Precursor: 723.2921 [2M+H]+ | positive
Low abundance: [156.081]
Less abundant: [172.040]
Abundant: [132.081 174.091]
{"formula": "C21H19N3O3", "fragments": "174.091 C11H12NO+, 172.040 C10H6NO2+, 132.081 C9H10N+", "smiles": "CC(=O)N1CCC(NC(=O)c2c[nH]c(=O)c3ccccc23)c2ccccc21", "instrument": "Bruker timsTOF Pro 2", "collision_energy": "60 eV", "ccs": "248.2"}
